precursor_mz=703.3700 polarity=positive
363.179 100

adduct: [2M+Na]+
formula: C19H24N4O2
fragments: 363.179 C19H24N4NaO2+
instrument: Bruker timsTOF Pro 2
collision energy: 20 eV
ccs: 274.9
